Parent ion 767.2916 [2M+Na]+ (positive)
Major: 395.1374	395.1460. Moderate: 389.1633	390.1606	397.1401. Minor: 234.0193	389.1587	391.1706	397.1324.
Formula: C20H24N2O3S
Groups: sulfone, urea, benzene ring, piperidine
Smiles: CS(=O)(=O)c1ccc(CNC(=O)N2CCC(c3ccccc3)CC2)cc1
Name: N-[(4-methanesulfonylphenyl)methyl]-4-phenylpiperidine-1-carboxamide
Instrument: Bruker timsTOF Pro 2
Collision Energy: 20/40/60 eV combined
Ccs: 275.6
